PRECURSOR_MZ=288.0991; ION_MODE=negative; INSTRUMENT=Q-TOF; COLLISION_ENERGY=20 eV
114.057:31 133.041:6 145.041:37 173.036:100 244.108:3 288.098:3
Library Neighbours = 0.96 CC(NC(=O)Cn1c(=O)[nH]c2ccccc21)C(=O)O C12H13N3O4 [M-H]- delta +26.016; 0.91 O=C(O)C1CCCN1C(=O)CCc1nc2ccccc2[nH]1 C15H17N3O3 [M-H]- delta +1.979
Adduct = [M-H]-
Candidate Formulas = C14H15N3O4 (+0.4 ppm), C12H17F2N3OS (+1.2 ppm), C11H19ClF3NO2 (+2.5 ppm), C10H11N9O2 (+9.7 ppm); 32 CHNOPSFCl formulas within 10 ppm
Formula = C14H15N3O4
Name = 2-[N-cyclopropyl-2-(2-oxo-2,3-dihydro-1H-1,3-benzodiazol-1-yl)acetamido]acetic acid
Smiles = O=C(O)CN(C(=O)Cn1c(=O)[nH]c2ccccc21)C1CC1
